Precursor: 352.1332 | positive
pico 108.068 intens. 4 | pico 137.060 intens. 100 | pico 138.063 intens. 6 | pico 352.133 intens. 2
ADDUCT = [M+H]+
CANDIDATE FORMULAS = C8H21Cl2F2N9 (-1.7 ppm), C16H21N3O4S (+1.8 ppm), C10H24Cl2FN5O3 (+5.4 ppm), C18H22ClNO4 (+6.2 ppm), C13H25N3O4S2 (-7.8 ppm); 76 CHNOPSFCl formulas within 10 ppm
FORMULA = C16H21N3O4S
FRAGMENTS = 137.060 C8H9O2+, 108.068 C6H8N2+
SMILES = O=S1(=O)CCN(C(=O)c2oc(CC)cc2C)C(c2cnn(C)c2)C1
INSTRUMENT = Bruker timsTOF Pro 2
COLLISION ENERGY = 40 eV
CCS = 186.0
